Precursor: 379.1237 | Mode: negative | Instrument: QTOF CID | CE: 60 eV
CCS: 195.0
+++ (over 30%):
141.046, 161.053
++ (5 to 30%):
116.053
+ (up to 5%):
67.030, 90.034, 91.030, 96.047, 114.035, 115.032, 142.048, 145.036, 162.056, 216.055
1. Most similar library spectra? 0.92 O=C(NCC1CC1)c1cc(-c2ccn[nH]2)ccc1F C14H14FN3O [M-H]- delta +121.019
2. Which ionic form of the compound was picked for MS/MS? [M+HCOO]-
3. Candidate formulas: C16H19FN4OS (-2.6 ppm), C17H25Cl2FO (-3.4 ppm), C10H24ClFN4O3S (+4.0 ppm), C11H22F3N2O4P (-4.3 ppm), C12H22ClF3N2O3 (-4.8 ppm); 65 CHNOPSFCl formulas within 10 ppm
4. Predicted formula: C16H19FN4OS
5. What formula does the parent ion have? C17H20FN4O3S-
6. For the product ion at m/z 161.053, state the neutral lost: C8H14N2O3S
7. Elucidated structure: O=C(NCc1ccc(-n2ccnc2)c(F)c1)NC1CCSCC1
